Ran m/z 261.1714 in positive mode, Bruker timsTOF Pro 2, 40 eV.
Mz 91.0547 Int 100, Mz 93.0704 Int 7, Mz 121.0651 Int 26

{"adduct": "[M+H]+", "candidate_formulas": "C14H20N4O (+1.6 ppm), C14H28S2 (+3.4 ppm), C12H25N2O2P (-4.8 ppm), C13H25ClN2O (-5.4 ppm), C7H17FN10 (+7.5 ppm); 8 CHNOPSFCl formulas within 10 ppm", "formula": "C14H20N4O", "fragments": "121.0651 C8H9O+, 93.0704 C7H9+, 91.0547 C7H7+", "diagnostic_ions": "91.0547 = benzyl/tropylium", "groups": "methoxy; secondary amine; benzene ring", "smiles": "COc1ccccc1CNCc1ncnn1C(C)C", "name": "[(2-methoxyphenyl)methyl]({[1-(propan-2-yl)-1H-1,2,4-triazol-5-yl]methyl})amine"}
